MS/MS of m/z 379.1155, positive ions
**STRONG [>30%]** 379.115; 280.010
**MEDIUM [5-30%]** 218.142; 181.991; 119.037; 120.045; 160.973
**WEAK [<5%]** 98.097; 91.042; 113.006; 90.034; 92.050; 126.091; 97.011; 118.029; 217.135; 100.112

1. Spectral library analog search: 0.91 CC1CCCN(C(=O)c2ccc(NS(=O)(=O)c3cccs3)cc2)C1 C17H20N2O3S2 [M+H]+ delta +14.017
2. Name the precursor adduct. [M+H]+
3. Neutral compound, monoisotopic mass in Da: 378.1072
4. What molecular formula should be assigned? C18H22N2O3S2
5. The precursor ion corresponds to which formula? C18H23N2O3S2+
6. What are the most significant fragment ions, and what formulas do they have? 280.010 C12H10NO3S2+; 218.142 C13H18N2O+; 181.991 C7H4NO3S+; 160.973 C5H5O2S2+; 120.045 C7H6NO+; 119.037 C7H5NO+; 98.097 C6H12N+; 91.042 C6H5N+
7. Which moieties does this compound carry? amide; aniline nitrogen; sulfonamide; benzene ring; piperidine; thiophene
8. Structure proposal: Cc1ccc(S(=O)(=O)Nc2ccc(C(=O)N3CCC(C)CC3)cc2)s1
9. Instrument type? Bruker timsTOF Pro 2
10. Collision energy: 20/40/60 eV combined
11. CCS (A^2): 196.2
